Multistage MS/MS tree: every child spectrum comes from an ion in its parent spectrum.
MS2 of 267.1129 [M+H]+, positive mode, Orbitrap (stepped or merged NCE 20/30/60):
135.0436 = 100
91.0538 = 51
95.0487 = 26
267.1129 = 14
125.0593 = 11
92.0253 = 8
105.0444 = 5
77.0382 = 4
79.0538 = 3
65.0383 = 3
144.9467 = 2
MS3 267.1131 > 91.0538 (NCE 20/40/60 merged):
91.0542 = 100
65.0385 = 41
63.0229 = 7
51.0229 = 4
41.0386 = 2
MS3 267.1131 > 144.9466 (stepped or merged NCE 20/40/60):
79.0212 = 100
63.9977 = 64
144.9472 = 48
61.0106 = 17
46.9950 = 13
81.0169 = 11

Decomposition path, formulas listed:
C16H15N2O2+ -(C9H8N2O2)-> C7H7+
Elemental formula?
C16H14N2O2
Give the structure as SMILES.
COc1ccc(-c2nc(Cc3ccccc3)no2)cc1
